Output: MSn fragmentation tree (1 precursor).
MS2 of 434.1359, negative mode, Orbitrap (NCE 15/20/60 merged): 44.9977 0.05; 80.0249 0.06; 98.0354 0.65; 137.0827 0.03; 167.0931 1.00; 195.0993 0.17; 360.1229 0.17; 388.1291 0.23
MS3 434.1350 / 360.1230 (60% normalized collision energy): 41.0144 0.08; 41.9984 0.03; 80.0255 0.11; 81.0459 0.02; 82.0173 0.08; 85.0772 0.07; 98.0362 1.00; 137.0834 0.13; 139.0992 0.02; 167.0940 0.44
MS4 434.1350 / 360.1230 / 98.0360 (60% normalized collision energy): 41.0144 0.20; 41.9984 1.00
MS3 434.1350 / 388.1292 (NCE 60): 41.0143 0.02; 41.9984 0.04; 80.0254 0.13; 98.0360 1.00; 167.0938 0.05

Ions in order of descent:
C18H21ClN7O4-, minus CH2O2 gives C17H19ClN7O2-
Question: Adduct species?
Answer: [M+HCOO]-
Question: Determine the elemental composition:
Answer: C17H20ClN7O2
Question: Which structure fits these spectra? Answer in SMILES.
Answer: O=C(Cn1cnnn1)N1CCN(C(=O)NC2CCc3c(Cl)cccc32)CC1
